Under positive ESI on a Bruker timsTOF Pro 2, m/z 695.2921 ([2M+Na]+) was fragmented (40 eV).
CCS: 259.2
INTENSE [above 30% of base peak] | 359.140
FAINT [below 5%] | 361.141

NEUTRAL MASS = 336.1508
FORMULA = C17H24N2O3S
